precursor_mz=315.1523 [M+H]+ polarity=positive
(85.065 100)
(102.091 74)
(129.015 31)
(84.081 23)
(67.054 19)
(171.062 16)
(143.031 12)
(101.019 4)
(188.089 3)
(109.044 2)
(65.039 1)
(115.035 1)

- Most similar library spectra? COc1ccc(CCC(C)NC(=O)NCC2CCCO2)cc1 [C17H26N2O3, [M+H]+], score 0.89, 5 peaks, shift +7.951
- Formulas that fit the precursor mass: C15H20F2N2O3 (+2.6 ppm), C14H25ClF2O3 (-3.2 ppm), C9H21F2N6O2P (+5.9 ppm), C9H23ClN6O4 (-6.1 ppm), C21H18N2O (+9.9 ppm); 39 CHNOPSFCl formulas within 10 ppm
- Molecular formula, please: C15H20F2N2O3
- Precursor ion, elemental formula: C15H21F2N2O3+
- Report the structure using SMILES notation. c1c(F)ccc(OCC(C)NC(=O)NCC2CCCO2)c1F
- What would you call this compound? 1-[1-(2,4-difluorophenoxy)propan-2-yl]-3-[(oxolan-2-yl)methyl]urea
- MS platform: Bruker timsTOF Pro 2
- Energy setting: 40 eV
- Collision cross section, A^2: 169.8
